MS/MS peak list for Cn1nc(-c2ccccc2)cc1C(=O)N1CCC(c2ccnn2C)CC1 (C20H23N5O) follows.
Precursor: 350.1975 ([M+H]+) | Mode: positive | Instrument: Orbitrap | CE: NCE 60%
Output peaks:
MZ 67.054, y 3; MZ 95.060, y 29; MZ 107.060, y 4; MZ 108.081, y 3; MZ 109.076, y 3; MZ 116.049, y 82; MZ 121.076, y 14; MZ 142.053, y 3; MZ 149.107, y 5; MZ 157.076, y 18; MZ 164.082, y 4; MZ 185.071, y 100
